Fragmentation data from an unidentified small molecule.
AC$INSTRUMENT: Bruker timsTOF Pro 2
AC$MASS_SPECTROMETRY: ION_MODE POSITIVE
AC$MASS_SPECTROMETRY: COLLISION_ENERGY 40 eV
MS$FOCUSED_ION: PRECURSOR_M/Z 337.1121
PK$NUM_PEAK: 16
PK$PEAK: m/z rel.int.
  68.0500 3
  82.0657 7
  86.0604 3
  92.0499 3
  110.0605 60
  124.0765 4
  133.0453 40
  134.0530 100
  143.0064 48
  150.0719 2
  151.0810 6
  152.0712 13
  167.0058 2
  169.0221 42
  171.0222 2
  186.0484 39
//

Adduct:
[M+H]+
Determine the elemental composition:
C17H18ClFN2O2
Give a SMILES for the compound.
Cc1noc(C)c1CCC(=O)NC1CC1c1ccc(Cl)c(F)c1
